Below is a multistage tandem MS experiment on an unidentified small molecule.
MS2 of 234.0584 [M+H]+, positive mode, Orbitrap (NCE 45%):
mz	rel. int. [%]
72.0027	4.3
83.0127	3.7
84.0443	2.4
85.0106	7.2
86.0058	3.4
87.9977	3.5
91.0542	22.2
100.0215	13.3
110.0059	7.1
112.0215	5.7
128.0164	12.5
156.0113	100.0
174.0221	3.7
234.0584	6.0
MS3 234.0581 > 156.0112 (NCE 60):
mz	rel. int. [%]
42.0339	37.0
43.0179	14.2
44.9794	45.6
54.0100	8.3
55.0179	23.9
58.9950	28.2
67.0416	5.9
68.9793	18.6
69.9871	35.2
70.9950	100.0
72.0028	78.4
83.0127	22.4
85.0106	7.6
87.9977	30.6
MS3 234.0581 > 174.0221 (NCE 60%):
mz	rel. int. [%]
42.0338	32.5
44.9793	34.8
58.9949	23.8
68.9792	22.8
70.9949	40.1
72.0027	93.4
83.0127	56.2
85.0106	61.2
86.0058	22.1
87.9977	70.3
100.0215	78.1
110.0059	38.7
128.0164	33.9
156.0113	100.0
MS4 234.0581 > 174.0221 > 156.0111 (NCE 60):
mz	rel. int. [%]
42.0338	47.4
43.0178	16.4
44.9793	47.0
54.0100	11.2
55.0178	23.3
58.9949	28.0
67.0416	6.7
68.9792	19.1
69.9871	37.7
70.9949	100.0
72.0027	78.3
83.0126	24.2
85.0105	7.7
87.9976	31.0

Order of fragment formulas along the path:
C12H12NO2S+ -(C6H6)-> C6H6NO2S+
1. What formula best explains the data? C12H11NO2S
2. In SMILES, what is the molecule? Cc1nc(Cc2ccccc2)sc1C(=O)O
